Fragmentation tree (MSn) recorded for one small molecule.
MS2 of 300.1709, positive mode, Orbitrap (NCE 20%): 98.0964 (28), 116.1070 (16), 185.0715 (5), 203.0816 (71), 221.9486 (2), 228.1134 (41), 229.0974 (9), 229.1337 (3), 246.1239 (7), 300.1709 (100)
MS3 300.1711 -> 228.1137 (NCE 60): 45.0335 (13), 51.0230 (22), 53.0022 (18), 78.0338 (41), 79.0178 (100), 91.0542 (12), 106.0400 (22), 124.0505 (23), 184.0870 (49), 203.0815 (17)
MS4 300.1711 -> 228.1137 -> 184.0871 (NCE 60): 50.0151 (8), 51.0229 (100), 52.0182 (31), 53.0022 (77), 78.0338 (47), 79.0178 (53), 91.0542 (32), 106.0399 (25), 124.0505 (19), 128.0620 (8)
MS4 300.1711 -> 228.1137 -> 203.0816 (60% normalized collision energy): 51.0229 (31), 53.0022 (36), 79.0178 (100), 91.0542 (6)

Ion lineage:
C17H22N3O2+ -(C4H8O)-> C13H14N3O+ -(C2H4O)-> C11H10N3+
1. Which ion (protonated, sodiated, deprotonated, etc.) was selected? [M+H]+
2. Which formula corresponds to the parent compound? C17H21N3O2
3. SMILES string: CCC1CN(C(=O)c2cc(Cc3ccccc3)[nH]n2)CCO1
